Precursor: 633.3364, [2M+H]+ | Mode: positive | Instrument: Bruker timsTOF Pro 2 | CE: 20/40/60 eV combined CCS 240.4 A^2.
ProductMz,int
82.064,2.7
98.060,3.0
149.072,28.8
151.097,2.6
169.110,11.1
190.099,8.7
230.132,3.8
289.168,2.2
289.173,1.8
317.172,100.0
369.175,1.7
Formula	C15H20N6O2
Precursor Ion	C30H41N12O4+
Fragments	317.172 C15H21N6O2+; 190.099 C10H12N3O+; 169.110 C7H13N4O+; 149.072 C8H9N2O+
Smiles	O=C(c1[nH]nc2c1CCCC2)N1CCC(O)(Cn2ccnn2)C1
Name	1-(4,5,6,7-tetrahydro-2H-indazole-3-carbonyl)-3-[(1H-1,2,3-triazol-1-yl)methyl]pyrrolidin-3-ol
